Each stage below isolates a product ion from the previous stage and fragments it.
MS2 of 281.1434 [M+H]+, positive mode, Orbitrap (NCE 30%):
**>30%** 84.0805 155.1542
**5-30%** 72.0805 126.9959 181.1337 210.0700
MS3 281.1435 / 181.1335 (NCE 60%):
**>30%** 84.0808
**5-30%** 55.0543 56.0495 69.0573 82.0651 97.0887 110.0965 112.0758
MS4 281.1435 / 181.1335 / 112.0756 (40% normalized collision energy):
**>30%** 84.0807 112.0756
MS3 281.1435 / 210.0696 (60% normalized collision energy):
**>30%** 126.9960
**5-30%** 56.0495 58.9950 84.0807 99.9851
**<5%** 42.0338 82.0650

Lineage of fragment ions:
C13H21N4OS+, minus C3H4N2S gives C10H17N2O+, minus C4H7N gives C6H10NO+
C13H21N4OS+, minus C4H9N gives C9H12N3OS+
Formula: C13H20N4OS
Smiles: c1csc(NC(=O)N2CCCC2CN2CCCC2)n1
